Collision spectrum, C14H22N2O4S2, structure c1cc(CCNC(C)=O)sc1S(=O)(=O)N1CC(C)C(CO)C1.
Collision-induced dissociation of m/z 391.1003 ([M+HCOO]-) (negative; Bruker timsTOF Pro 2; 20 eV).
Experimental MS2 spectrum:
391.099	251
345.095	999	C14H21N2O4S2-
286.058	506	C12H16NO3S2-
274.058	259	C11H16NO3S2-
178.055	21	C6H12NO3S-
172.974	238	C6H5O2S2-
125.006	217
